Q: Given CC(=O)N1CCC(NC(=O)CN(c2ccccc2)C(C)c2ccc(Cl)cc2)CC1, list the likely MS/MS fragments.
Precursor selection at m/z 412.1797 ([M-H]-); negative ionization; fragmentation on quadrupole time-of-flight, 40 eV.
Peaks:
MAJOR | 141.1037 232.1452
MODERATE | 112.0770 274.1555 183.1155
Collision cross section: 206.5
